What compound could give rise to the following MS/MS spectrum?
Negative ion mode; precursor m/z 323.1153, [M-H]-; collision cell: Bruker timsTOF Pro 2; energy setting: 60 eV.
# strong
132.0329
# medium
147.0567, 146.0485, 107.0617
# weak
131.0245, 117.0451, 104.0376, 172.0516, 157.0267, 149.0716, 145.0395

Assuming [M-H]-, subtracting the adduct gives 323.1153 + 1.0073 = 324.1226 Da for the neutral.
For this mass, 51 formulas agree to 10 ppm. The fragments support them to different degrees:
C17H16N4O3 +1.0 ppm, 100%
C10H16N10OS -1.1 ppm, 100%
C14H17FN4O4 -2.5 ppm, 100%
C12H17ClN8O +3.7 ppm, 100%
C15H21N2O4P -4.1 ppm, 100%
Result: C17H16N4O3 (+1.0 ppm, RDBE 12). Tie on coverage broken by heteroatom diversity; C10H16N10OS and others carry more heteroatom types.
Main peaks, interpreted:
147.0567 C8H7N2O-, loss of C9H8N2O2
146.0485 C8H6N2O-, loss of C9H9N2O2
132.0329 C7H4N2O-, loss of C10H11N2O2
131.0245 C7H3N2O-, loss of C10H12N2O2
107.0617 C6H7N2-, loss of C11H8N2O3
Putative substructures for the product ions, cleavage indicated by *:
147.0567 *c1ccc2c(c1)[nH]c(=O)n2C
146.0485 *c1ccc2c(c1)[nH]c(=O)n2C
132.0329 *c1ccc2c(c1)[nH]c(=O)n2*
131.0245 *c1ccc2c(c1)[nH]c(=O)n2*
These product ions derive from [nH]1c(=O)n(C)c2ccc(C(=O)Nc3cccc(NC(C)=O)c3)cc12, molecular formula C17H16N4O3.
